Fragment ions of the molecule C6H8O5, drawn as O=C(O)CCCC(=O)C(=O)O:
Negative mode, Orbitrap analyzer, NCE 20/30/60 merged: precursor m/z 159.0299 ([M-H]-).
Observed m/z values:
159.0294	10	C6H7O5-
115.0396	32	C5H7O3-
97.0291	3	C5H5O2-
87.0447	8	C4H7O2-
87.0086	2	C3H3O3-
59.0134	100	C2H3O2-
44.9978	15	CHO2-
43.0185	6	C2H3O-
41.0029	10	C2HO-
